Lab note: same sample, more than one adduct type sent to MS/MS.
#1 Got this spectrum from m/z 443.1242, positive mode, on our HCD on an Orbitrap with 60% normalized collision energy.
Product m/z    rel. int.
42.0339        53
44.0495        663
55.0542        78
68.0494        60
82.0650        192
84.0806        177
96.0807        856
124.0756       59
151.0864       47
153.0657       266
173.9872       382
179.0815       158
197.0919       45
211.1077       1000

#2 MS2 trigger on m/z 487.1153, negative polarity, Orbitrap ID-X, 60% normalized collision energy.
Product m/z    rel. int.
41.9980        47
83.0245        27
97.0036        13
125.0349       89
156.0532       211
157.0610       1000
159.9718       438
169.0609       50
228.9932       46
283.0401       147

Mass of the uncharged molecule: 442.1169 from 443.1242 as [M+H]+, 442.1171 from 487.1153 as [M+HCOO]-.
Top-ranked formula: C19H24Cl2N4O4
Fragment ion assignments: from the [M+H]+ precursor, 211.1077 C10H15N2O3+, 173.9872 C7H6Cl2N+, 153.0657 C7H9N2O2+, 96.0807 C6H10N+, 44.0495 C2H6N+
SMILES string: COCCN1C(=O)CN(C2CCN(CC(=O)Nc3ccc(Cl)c(Cl)c3)CC2)C1=O
